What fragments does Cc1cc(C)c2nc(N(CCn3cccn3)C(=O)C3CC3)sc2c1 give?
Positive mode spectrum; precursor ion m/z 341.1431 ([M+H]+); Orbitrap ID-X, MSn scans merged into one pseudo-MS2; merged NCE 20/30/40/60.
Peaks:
273.116: 0.73
273.106: 0.17
256.054: 0.21
214.043: 0.14
205.079: 1.00
160.076: 0.21
142.065: 0.16
69.033: 0.18
